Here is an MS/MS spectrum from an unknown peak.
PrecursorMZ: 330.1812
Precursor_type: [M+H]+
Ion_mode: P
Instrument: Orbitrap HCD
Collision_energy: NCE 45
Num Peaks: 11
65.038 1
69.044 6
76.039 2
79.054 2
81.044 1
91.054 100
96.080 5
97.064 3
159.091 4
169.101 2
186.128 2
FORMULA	C18H23N3O3
SMILES	O=C(COCc1ccccc1)NC1CC(Cn2ccnc2)CC1O
